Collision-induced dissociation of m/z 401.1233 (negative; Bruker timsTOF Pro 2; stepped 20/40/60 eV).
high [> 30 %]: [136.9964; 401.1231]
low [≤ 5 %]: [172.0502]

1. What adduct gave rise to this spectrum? [M-H]-
2. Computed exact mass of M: 402.1304
3. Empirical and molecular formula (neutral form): C20H17F3N4O2
4. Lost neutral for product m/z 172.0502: C11H10F3NO
5. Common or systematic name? N-{[1-(pyridin-2-yl)cyclobutyl]methyl}-3-[5-(trifluoromethyl)-1,2,4-oxadiazol-3-yl]benzamide
6. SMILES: C(NC(=O)c1cccc(-c2noc(C(F)(F)F)n2)c1)C1(c2ccccn2)CCC1
